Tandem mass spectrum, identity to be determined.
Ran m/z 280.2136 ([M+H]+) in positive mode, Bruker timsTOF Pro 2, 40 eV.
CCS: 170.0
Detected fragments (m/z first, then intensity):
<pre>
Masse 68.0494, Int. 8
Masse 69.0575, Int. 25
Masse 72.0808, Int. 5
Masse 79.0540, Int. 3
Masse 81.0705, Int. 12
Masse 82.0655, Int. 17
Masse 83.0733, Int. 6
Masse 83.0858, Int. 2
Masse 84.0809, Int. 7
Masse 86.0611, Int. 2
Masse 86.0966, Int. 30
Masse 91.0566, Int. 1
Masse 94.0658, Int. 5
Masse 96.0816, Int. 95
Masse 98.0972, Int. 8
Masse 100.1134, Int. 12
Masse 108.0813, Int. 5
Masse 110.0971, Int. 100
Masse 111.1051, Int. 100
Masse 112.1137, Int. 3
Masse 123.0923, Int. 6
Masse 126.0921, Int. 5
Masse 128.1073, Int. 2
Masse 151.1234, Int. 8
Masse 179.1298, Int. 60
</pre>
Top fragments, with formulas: 111.1051 C7H13N+, 110.0971 C7H12N+, 96.0816 C6H10N+. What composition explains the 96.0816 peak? C6H10N+. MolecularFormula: C14H25N5O. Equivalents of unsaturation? 5. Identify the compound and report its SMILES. CC(C(=O)N(C)C(C)C)N1CCC(n2ccnn2)CC1.
